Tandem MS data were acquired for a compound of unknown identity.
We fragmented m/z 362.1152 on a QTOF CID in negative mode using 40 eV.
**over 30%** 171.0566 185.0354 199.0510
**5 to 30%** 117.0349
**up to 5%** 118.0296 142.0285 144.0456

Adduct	[M-H]-
Formula	C20H17N3O4
Smiles	COc1cccc(CNC(=O)Cn2cnc3c(oc4ccccc43)c2=O)c1
